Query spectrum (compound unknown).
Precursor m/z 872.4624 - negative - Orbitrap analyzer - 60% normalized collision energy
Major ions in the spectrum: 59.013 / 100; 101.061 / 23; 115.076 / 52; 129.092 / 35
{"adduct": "[M+HCOO]-", "neutral_mass": "827.4667", "precursor_ion": "C43H70NO17-", "fragments": "129.092 C7H13O2-; 115.076 C6H11O2-; 101.061 C5H9O2-; 59.013 C2H3O2-", "formula": "C42H69NO15", "rdbe": "9", "class": "Carbohydrates and carbohydrate conjugates", "groups": "ester; lactone; aldehyde; alcohol; methoxy; tertiary amine", "name": "josamycin", "smiles": "COC1C(OC(C)=O)CC(=O)OC(C)CC=CC=CC(O)C(C)CC(CC=O)C1OC1OC(C)C(OC2CC(C)(O)C(OC(=O)CC(C)C)C(C)O2)C(N(C)C)C1O"}
